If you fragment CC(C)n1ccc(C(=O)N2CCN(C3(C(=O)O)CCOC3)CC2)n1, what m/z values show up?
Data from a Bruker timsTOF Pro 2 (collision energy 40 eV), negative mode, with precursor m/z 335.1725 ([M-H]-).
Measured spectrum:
67.030[50] C3H3N2-
82.067[752] C5H8N-
93.045[21] C5H5N2-
109.078[999] C6H9N2-
178.099[34] C9H12N3O-
192.112[32] C10H14N3O-
206.127[21]
261.174[155] C14H21N4O-
